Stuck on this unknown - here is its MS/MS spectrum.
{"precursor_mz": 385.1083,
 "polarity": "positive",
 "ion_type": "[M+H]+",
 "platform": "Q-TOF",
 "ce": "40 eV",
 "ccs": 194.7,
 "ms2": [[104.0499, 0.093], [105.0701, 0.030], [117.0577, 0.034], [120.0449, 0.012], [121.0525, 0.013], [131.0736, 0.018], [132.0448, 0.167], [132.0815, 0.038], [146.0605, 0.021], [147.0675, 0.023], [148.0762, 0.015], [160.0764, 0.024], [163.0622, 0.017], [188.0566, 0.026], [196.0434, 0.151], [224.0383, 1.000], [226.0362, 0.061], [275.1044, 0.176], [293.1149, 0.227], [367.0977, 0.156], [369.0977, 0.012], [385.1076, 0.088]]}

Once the [M+H]+ adduct is accounted for, M = 385.1083 - 1.0073 = 384.1010 Da.
Mass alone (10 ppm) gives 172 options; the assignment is C17H16N6O3S, error +1.5 ppm, RDBE 13.
Fragment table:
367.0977 C17H15N6O2S+, loss of water (H2O)
293.1149 C15H13N6O+, loss of C2H4O2S
275.1044 C15H11N6+, loss of C2H6O3S
224.0383 C10H10NO3S+, loss of C7H7N5
196.0434 C9H10NO2S+, loss of C8H7N5O
132.0448 C8H6NO+, loss of C9H11N5O2S
104.0499 C7H6N+, loss of C10H11N5O3S
Pieces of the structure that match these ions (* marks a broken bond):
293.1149 *CN(*)c1cccc(C(=O)Nc2nnc(-c3ccccn3)[nH]2)c1
224.0383 *C(=O)c1cccc(N2CCCS2(=O)=O)c1
196.0434 *c1cccc(N2CCCS2(=O)=O)c1
What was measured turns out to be O=C(Nc1nnc(-c2ccccn2)[nH]1)c1cccc(N2CCCS2(=O)=O)c1, i.e. C17H16N6O3S.
